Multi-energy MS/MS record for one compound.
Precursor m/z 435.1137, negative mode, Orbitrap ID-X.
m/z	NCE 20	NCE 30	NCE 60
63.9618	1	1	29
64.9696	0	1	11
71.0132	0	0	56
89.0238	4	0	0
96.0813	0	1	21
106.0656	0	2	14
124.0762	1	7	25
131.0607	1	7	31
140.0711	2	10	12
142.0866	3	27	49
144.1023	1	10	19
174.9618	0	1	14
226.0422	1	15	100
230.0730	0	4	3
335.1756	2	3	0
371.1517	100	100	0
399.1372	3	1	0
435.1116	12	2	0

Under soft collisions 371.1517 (C21H24ClN2O2-) leads; under hard collisions 226.0422 (C14H9ClN-) leads.
What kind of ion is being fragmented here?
[M-H]-
Best-fit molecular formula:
C21H25ClN2O4S
What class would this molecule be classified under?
Lipids and lipid-like molecules > Fatty Acyls > Fatty acids and conjugates
Name:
Tianeptine
What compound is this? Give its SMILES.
OC(=O)CCCCCCNC1c2ccccc2N(C)S(=O)(=O)c2cc(Cl)ccc21
